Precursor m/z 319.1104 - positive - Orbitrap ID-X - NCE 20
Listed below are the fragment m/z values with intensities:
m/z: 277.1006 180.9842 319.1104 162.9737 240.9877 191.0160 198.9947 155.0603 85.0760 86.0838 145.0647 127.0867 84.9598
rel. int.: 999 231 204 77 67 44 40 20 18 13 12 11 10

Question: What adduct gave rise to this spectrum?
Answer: [M+H]+
Question: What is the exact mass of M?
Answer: 318.1038
Question: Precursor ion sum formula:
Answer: C16H19N2O3S+
Question: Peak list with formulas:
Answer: 277.1006 C14H17N2O2S+, 191.0160 C10H7O2S+
Question: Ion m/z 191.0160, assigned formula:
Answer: C10H7O2S+
Question: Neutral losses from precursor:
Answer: C2H2O (ketene) to 277.1006
Question: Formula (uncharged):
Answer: C16H18N2O3S
Question: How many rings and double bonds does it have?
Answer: 9
Question: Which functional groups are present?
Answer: amide, sulfonamide, benzene ring, piperazine
Question: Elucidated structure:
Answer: C1CN(C(C)=O)CCN1S(=O)(=O)c1cccc2ccccc12
Question: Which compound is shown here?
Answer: 1-acetyl-4-(naphthylsulfonyl)piperazine
